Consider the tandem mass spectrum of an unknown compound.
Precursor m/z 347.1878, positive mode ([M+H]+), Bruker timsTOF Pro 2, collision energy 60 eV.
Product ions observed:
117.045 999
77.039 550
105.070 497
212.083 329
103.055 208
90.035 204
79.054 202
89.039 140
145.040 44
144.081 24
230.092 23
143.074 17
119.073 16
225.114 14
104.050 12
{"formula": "C21H22N4O", "name": "5-cyclopropyl-N-methyl-1-phenyl-N-(2-phenylethyl)-1H-1,2,4-triazole-3-carboxamide", "smiles": "CN(CCc1ccccc1)C(=O)c1nc(C2CC2)n(-c2ccccc2)n1"}
